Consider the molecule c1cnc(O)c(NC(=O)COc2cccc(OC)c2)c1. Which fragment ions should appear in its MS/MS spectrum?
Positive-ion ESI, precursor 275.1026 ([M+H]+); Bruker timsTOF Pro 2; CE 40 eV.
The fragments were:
68.0491  11%
77.0384  40%
78.0335  11%
79.0541  8%
92.0257  14%
93.0446  9%
95.0606  22%
107.0493  52%
109.0651  17%
111.0552  20%
123.0555  100%
137.0601  36%
CCS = 165.4
